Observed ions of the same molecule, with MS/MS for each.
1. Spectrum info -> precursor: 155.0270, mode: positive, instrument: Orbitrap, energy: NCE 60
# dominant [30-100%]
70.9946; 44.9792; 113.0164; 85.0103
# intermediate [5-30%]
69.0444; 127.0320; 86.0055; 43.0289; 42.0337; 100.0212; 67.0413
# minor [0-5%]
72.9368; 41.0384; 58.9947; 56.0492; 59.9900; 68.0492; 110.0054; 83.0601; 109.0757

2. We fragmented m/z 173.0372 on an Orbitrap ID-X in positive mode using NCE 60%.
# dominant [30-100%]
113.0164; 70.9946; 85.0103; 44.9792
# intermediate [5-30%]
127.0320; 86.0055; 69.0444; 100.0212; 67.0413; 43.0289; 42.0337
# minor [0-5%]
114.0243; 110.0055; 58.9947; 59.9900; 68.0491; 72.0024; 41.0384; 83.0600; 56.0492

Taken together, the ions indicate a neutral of 172.0303 from 155.0270 as [M+H-H2O]+, 172.0299 from 173.0372 as [M+H]+.
Formula	C6H8N2O2S
Fragments	from the [M+H]+ precursor, 127.0320 C5H7N2S+, 114.0243 C4H6N2S+, 113.0164 C4H5N2S+, 100.0212 C4H6NS+, 86.0055 C3H4NS+
Smiles	Nc1nc(CCC(=O)O)cs1
